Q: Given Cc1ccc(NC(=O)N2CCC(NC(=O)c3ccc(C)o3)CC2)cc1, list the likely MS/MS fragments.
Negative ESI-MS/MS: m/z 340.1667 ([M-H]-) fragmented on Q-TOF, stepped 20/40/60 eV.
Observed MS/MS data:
MZ        intensity
-------------------
81.0354   189
125.0719  72
207.1142  1000
CCS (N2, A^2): 185.5
